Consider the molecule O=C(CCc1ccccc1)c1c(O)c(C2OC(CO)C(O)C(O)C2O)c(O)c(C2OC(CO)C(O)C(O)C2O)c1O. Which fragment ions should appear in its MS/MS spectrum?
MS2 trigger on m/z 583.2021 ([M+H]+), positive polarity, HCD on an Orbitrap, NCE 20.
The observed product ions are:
Medium (5–30 %) at m/z 403.1235 / 451.1401 / 511.1612 / 337.1078 / 349.1077 / 397.1286 / 529.1711 / 463.1419.
Large (> 30 %) at m/z 415.1393 / 367.1184 / 379.1184 / 391.1192 / 445.1485 / 325.1082 / 481.1508 / 427.1395 / 433.1294 / 469.1508 / 313.1076 / 409.1294.
